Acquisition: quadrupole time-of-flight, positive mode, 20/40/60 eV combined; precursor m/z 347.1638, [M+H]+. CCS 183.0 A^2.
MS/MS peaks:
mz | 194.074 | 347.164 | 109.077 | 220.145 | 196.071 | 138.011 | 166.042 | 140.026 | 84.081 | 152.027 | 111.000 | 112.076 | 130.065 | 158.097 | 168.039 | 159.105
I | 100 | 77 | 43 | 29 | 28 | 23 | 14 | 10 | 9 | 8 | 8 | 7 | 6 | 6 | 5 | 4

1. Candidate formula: C18H23ClN4O
2. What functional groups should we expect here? amide; aniline nitrogen; benzene ring; piperidine; pyrazole; aryl chloride
3. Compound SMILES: Cc1n[nH]c(C)c1CC(=O)NC1CCCN(c2ccccc2Cl)C1
4. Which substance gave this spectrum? N-[1-(2-chlorophenyl)piperidin-3-yl]-2-(3,5-dimethyl-1H-pyrazol-4-yl)acetamide
